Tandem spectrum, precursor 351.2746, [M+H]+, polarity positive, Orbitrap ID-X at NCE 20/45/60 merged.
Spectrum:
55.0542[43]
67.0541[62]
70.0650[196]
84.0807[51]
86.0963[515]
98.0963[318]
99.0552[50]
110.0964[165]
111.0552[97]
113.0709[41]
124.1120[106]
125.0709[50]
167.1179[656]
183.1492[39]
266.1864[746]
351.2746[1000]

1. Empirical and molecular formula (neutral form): C19H34N4O2
2. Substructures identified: amide, tertiary amine, piperidine, pyrrolidine
3. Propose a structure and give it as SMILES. C1C2CCC(CCN1C(=O)C(=O)NCC(C)(C)N1CCCCC1)N2C
